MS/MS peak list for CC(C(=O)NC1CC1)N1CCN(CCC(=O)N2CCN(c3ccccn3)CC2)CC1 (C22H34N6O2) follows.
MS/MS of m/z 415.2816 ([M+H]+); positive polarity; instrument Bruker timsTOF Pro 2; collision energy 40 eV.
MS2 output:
M/Z,rel. int.
97.076,3
98.084,61
113.108,11
125.108,38
136.076,7
153.103,4
167.118,6
210.161,100
218.130,4
330.229,4
